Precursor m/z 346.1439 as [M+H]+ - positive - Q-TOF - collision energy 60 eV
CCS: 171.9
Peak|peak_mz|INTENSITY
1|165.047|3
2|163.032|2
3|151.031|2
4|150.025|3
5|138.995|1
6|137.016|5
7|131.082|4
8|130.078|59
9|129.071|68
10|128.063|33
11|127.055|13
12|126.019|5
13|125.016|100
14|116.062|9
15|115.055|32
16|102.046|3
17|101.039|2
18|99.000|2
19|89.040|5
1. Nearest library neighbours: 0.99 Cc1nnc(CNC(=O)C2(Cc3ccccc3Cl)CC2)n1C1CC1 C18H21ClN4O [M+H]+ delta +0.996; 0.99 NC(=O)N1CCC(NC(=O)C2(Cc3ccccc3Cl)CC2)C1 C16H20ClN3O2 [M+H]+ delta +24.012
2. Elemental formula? C17H20ClN5O
3. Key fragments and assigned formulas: 130.078 C10H10+; 129.071 C10H9+; 125.016 C7H6Cl+
4. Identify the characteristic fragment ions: 125.016 = chlorobenzyl
5. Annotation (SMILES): O=C(N1CCCC(c2nnn[nH]2)C1)C1(Cc2ccccc2Cl)CC1
6. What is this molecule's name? 1-{1-[(2-chlorophenyl)methyl]cyclopropanecarbonyl}-3-(1H-1,2,3,4-tetrazol-5-yl)piperidine
